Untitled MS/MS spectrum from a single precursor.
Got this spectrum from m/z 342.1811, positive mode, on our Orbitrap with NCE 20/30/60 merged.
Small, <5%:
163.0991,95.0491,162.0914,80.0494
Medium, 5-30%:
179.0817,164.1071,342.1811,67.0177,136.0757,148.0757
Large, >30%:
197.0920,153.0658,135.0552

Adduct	[M+H]+
Formula	C19H23N3O3
Smiles	COc1ccc2c(c1)CCCN2C(=O)c1n[nH]c2c1CC(C)OC2C
